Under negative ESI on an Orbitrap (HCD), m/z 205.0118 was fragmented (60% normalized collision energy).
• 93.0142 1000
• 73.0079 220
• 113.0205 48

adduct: [M-H]-
candidate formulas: C8H5F3O3 (0.0 ppm), C14H6S (+0.3 ppm), C5H10Cl2F2N2 (+0.8 ppm), C6H10N2O2S2 (+3.4 ppm); 5 CHNOPSFCl formulas within 5 ppm
formula: C8H5F3O3
smiles: O=C(O)c1cc(F)cc(OC(F)F)c1
name: 3-(difluoromethoxy)-5-fluorobenzoic acid
